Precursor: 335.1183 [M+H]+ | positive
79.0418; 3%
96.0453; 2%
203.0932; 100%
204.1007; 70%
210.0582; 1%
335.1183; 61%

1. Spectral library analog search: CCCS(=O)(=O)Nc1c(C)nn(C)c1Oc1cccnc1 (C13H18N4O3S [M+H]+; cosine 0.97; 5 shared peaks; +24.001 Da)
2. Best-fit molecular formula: C15H18N4O3S
3. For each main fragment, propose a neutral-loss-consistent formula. 203.0932 C10H11N4O+; 79.0418 C5H5N+
4. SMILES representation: C#CCCCS(=O)(=O)Nc1c(C)nn(C)c1Oc1cccnc1
5. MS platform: Bruker timsTOF Pro 2
6. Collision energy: 20 eV
7. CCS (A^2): 175.6
